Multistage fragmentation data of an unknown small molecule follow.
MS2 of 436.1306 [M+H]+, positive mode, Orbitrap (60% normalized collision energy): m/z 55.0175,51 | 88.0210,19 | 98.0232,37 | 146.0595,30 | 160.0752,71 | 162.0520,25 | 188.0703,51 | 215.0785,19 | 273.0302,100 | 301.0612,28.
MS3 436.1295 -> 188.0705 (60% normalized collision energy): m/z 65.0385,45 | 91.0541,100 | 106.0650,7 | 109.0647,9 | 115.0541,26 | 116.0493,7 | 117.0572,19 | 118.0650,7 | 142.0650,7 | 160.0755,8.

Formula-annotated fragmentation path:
C21H21F3N3O2S+ -(C10H11F3N2S)-> C11H10NO2+
1. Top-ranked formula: C21H20F3N3O2S
2. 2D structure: CCN1C(=O)C(CC(=O)Nc2cccc(C)c2)SC1=Nc1cccc(C(F)(F)F)c1
